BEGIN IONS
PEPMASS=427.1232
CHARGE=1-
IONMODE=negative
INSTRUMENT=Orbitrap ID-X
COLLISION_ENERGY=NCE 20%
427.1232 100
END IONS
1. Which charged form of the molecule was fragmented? [M-H]-
2. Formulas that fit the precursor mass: C24H20N4O2S (-0.5 ppm), C23H24O6S (+2.6 ppm), C14H28Cl2F2N2O6 (+2.9 ppm), C15H21ClN8O5 (-4.4 ppm); 119 CHNOPSFCl formulas within 5 ppm
3. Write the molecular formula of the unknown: C24H20N4O2S
